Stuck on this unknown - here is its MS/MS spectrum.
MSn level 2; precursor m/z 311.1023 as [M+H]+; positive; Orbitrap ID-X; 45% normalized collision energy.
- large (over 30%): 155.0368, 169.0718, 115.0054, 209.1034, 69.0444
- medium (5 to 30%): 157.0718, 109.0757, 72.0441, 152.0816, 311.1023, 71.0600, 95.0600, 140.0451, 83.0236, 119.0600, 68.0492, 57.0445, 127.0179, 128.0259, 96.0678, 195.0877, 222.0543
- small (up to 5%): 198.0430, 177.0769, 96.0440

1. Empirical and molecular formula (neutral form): C12H15ClN6O2
2. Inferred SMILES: COc1nc(OC)nc(N2CC(Cn3cc(Cl)cn3)C2)n1
